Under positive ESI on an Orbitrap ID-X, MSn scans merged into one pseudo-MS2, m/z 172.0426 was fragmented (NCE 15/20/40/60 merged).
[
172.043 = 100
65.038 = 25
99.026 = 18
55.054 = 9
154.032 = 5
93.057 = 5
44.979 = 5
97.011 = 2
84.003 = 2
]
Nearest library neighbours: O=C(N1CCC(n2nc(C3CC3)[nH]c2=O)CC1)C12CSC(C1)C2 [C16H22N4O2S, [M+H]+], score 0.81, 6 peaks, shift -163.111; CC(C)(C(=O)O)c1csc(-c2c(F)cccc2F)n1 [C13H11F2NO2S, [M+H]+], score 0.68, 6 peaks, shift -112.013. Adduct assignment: [M+H]+. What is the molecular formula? C7H9NO2S. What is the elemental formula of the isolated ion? C7H10NO2S+. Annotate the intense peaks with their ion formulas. 154.032 C7H8NOS+. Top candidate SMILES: CC(C)c1csc(C(=O)O)n1. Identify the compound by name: 4-ISOPROPYLTHIAZOLE-2-CARBOXYLIC ACID.
